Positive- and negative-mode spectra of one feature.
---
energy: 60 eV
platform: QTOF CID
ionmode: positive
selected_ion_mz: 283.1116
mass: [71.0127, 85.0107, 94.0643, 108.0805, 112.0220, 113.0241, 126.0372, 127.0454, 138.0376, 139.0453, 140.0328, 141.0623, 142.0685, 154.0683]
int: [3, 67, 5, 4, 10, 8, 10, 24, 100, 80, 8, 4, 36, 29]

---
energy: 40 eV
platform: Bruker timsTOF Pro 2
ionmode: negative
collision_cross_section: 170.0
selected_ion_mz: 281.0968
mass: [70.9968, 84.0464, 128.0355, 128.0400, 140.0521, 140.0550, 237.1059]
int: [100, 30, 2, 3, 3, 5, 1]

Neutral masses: 282.1043 from 283.1116 as [M+H]+; 282.1041 from 281.0968 as [M-H]-.
1. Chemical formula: C13H18N2O3S
2. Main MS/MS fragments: from the [M+H]+ precursor, 154.0683 C8H12NS+; 142.0685 C7H12NS+; 139.0453 C7H9NS+; 138.0376 C7H8NS+; 127.0454 C6H9NS+
3. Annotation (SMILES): C(Cc1csc(C(C)C)n1)NC(=O)C1CC1C(=O)O
4. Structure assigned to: 2-({2-[2-(propan-2-yl)-1,3-thiazol-4-yl]ethyl}carbamoyl)cyclopropane-1-carboxylic acid
